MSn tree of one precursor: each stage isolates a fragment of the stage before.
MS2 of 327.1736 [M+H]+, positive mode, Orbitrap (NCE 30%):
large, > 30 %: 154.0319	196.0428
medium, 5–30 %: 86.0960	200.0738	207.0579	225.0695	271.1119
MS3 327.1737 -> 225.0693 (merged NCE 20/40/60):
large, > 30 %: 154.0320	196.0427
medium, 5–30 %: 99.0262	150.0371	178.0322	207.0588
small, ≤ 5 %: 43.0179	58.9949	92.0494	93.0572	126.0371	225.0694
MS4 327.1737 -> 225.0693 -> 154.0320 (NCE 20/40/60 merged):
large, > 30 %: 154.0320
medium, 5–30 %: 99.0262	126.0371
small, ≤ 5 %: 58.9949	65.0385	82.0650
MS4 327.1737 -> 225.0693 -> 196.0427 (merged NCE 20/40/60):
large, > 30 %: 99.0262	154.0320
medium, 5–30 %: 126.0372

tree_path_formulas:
C16H27N2O3S+ -(C6H14O)-> C10H13N2O2S+ -(C3H5NO)-> C7H8NOS+
C16H27N2O3S+ -(C6H14O)-> C10H13N2O2S+ -(CH3N)-> C9H10NO2S+
1. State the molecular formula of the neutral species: C16H26N2O3S
2. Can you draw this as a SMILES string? CCOC(=O)c1cc(CC)sc1NC(=O)CCNC(C)(C)C
3. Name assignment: ethyl 2-[(N-tert-butyl-beta-alanyl)amino]-5-ethylthiophene-3-carboxylate
